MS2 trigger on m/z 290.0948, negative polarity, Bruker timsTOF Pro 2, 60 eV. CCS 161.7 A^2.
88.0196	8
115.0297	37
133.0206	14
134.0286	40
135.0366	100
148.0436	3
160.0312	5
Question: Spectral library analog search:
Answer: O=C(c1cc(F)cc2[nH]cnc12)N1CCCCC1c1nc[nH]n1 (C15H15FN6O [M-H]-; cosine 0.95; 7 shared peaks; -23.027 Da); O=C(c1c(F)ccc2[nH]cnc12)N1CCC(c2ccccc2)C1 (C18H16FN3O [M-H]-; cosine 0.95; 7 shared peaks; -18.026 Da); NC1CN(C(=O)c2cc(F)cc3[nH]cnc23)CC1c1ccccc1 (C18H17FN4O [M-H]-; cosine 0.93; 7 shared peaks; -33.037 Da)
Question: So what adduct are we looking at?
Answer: [M-H]-
Question: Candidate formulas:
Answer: C14H14FN3O3 (+0.5 ppm), C7H20ClFN5O2P (-2.2 ppm), C9H17N5O4S (+6.7 ppm), C12H11F2N7 (-8.0 ppm), C8H19ClFN3O5 (+8.1 ppm); 37 CHNOPSFCl formulas within 10 ppm
Question: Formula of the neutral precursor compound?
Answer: C14H14FN3O3
Question: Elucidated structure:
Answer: O=C(O)C1CCCN(C(=O)c2cc(F)cc3[nH]cnc23)C1
